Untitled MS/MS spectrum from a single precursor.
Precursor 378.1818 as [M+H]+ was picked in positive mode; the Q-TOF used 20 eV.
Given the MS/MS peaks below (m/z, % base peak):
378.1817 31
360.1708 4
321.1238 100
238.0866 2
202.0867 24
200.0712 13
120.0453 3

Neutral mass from [M+H]+: 378.1818 - 1.0073 = 377.1745 Da.
At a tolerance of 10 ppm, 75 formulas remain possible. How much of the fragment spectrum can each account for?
C22H23N3O3 +1.5 ppm, 98%
C17H24ClN7O +3.8 ppm, 100%
C16H24N7O2P +4.3 ppm, 100%
Tied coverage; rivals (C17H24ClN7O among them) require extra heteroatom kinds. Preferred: C22H23N3O3, +1.5 ppm, RDBE 13.
Explained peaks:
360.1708 C22H22N3O2+, loss of water (H2O)
321.1238 C19H17N2O3+, loss of C3H7N
202.0867 C12H12NO2+, loss of C10H12N2O
200.0712 C12H10NO2+, loss of C10H14N2O
Each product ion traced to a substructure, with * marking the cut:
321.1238 *C(=O)c1cccc(NC(=O)c2cccc(CN3CCCC3=O)c2)c1
202.0867 *C(=O)c1cccc(CN2CCCC2=O)c1
200.0712 *C(=O)c1cccc(CN2CCCC2=O)c1
So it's O=C(Nc1cccc(C(=O)NC2CC2)c1)c1cccc(CN2CCCC2=O)c1, which fits C22H23N3O3.
